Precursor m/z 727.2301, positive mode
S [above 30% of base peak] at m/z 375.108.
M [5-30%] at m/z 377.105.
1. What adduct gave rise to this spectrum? [2M+Na]+
2. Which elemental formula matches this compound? C17H21ClN2O4
3. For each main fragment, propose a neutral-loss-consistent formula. 375.108 C17H21ClN2NaO4+
4. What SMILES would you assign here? CC1CC(N2CCC(C(=O)Nc3cc(Cl)ccc3O)CC2)C(=O)O1
5. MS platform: Bruker timsTOF Pro 2
6. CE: 40 eV
7. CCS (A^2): 254.2
